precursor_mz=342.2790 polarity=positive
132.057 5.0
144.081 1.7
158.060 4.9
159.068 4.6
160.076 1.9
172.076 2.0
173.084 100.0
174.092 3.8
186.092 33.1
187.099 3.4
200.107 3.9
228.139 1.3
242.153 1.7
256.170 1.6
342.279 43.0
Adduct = [M+H]+
Neutral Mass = 341.2719
Formula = C23H35NO
Name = Dihydroevocarpine
Smiles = CCCCCCCCCCCCCc1cc(=O)c2ccccc2n1C
Reported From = Tetradium ruticarpum
Instrument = Orbitrap ID-X
Collision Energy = NCE 60
